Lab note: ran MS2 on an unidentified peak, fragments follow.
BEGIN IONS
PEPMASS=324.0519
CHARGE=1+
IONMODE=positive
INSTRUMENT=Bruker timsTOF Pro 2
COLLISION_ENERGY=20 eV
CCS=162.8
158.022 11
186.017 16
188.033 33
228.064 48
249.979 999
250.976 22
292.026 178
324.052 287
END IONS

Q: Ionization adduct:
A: [M+H-H2O]+
Q: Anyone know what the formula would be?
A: C12H14F3NO5S
Q: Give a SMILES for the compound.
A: COC(C)CS(=O)(=O)Nc1ccc(C(=O)O)c(C(F)(F)F)c1
